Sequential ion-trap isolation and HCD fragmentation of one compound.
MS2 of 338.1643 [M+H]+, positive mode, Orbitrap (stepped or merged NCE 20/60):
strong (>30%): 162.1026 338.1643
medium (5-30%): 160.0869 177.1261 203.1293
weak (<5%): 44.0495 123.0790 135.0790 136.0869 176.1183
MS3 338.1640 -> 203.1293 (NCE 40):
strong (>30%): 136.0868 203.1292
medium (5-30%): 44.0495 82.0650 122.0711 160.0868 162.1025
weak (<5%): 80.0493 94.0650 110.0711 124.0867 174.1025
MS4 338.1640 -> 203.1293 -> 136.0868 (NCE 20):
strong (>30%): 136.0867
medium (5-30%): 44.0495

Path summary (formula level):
C15H24N5O2S+ -(C4H9NO2S)-> C11H15N4+ -(C4H5N)-> C7H10N3+
Question: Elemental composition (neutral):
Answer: C15H23N5O2S
Question: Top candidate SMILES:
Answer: Cc1cc(N2CC3CN(S(=O)(=O)N4CCCC4)CC3C2)ncn1
Question: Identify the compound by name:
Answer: 4-methyl-6-[5-(pyrrolidine-1-sulfonyl)-octahydropyrrolo[3,4-c]pyrrol-2-yl]pyrimidine
